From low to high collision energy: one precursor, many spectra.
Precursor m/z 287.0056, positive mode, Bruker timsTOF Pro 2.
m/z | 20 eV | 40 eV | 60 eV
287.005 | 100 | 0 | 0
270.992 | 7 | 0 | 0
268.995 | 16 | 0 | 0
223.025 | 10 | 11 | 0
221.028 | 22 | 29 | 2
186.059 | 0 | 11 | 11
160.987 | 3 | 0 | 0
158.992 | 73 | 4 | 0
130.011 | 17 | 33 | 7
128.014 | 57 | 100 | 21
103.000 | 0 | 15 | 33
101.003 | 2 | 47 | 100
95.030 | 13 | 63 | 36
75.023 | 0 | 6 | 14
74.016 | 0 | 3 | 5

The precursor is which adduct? [M+H]+
Write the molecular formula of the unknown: C11H8ClFN2O2S
Enter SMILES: O=S(=O)(Nc1ccc(Cl)cn1)c1ccc(F)cc1
Which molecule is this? N-(5-chloropyridin-2-yl)-4-fluorobenzene-1-sulfonamide
